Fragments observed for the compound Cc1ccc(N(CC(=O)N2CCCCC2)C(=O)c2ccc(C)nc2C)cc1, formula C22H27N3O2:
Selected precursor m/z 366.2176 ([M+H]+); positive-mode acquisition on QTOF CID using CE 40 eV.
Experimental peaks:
77.040 2
79.056 3
106.066 40
120.082 5
134.061 100
CCS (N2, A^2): 195.4
